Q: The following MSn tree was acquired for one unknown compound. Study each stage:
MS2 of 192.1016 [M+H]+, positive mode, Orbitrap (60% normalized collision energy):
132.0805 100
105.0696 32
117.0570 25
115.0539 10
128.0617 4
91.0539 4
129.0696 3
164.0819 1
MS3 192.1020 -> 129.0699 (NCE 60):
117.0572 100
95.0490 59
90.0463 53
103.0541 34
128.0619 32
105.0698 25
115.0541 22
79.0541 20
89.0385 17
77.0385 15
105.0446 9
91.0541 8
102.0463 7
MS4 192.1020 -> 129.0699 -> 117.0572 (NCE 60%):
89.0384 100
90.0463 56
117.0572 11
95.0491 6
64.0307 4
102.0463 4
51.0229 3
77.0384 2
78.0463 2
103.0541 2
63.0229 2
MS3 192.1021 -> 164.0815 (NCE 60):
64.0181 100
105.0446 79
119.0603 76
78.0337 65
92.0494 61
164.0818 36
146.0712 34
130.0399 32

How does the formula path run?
C11H14NO2+ -(CH5NO2)-> C10H9+
1. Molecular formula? C11H13NO2
2. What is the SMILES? O=C(O)CC1NCCc2ccccc21
